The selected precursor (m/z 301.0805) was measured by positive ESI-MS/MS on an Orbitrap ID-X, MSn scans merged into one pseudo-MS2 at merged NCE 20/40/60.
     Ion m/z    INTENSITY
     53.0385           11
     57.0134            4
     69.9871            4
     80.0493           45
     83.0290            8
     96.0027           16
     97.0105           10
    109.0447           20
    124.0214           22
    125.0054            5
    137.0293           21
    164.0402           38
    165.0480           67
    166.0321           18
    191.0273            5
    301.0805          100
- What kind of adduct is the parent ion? [M+H]+
- Based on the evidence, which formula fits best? C16H13FN2OS
- Can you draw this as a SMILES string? Cc1nc2ccc(NC(=O)Cc3ccc(F)cc3)cc2s1
